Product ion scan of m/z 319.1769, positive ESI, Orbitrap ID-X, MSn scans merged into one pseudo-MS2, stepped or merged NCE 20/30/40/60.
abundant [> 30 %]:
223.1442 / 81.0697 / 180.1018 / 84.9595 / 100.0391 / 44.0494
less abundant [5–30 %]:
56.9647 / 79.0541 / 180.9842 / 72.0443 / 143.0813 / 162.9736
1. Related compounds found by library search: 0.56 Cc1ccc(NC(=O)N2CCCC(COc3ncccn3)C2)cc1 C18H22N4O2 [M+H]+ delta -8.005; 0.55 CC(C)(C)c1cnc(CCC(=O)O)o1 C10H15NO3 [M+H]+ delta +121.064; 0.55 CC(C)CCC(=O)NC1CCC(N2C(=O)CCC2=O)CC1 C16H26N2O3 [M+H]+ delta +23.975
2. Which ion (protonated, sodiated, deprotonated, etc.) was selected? [M+H]+
3. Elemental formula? C16H22N4O3
4. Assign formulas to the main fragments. 223.1442 C12H19N2O2+, 180.1018 C10H14NO2+, 143.0813 C6H11N2O2+, 100.0391 C4H6NO2+, 81.0697 C6H9+, 79.0541 C6H7+, 72.0443 C3H6NO+, 44.0494 C2H6N+
5. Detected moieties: amide; lactam; pyrimidine
6. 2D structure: C1CC(NC(=O)C2CC(=O)N(C)C2)CCC1Oc1ncccn1
